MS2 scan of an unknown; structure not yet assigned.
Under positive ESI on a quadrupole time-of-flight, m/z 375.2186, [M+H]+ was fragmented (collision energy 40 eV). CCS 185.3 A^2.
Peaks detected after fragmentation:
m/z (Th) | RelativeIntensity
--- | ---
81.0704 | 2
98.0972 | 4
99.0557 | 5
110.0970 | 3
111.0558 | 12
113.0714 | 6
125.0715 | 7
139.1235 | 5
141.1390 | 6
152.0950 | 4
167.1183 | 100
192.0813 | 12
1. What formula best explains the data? C23H26N4O
2. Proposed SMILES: CN1C2CCC1CN(C(=O)NCc1ccc(-c3ccccc3C#N)cc1)CC2
